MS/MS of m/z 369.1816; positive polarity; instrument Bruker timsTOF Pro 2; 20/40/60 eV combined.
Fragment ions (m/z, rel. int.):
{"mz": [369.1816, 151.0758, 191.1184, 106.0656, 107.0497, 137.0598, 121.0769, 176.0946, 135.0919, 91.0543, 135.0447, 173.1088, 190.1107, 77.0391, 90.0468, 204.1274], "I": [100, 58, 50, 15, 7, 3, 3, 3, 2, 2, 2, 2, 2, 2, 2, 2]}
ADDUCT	[M+H]+
NEUTRAL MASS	368.1736
CANDIDATE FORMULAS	C16H27F3N2O2S (-0.6 ppm), C13H26ClFN6O3 (+1.2 ppm), C21H24N2O4 (+1.9 ppm), C15H26F2N2O6 (-4.3 ppm), C24H26ClF (+9.8 ppm); 69 CHNOPSFCl formulas within 10 ppm
FORMULA	C21H24N2O4
FRAGMENTS	191.1184 C11H15N2O+, 151.0758 C9H11O2+, 107.0497 C7H7O+, 106.0656 C7H8N+
RDBE	11
SMILES	COc1ccc(CC(=O)Nc2ccc(N3CCCC3=O)c(C)c2)cc1OC
NAME	2-(3,4-dimethoxyphenyl)-N-[3-methyl-4-(2-oxopyrrolidin-1-yl)phenyl]acetamide
